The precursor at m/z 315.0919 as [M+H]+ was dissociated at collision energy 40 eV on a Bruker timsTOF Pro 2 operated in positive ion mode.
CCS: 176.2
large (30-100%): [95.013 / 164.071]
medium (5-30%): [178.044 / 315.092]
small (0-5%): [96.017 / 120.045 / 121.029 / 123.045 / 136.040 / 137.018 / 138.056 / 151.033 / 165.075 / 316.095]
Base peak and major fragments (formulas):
178.044 C8H8N3S+; 164.071 C9H10NO2+; 95.013 C5H3O2+
What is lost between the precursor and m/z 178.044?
C7H7NO2
MolecularFormula:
C15H14N4O2S
Deduced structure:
O=C(c1ccoc1)N1CCN(c2nc3cccnc3s2)CC1
What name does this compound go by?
1-(furan-3-carbonyl)-4-{[1,3]thiazolo[5,4-b]pyridin-2-yl}piperazine
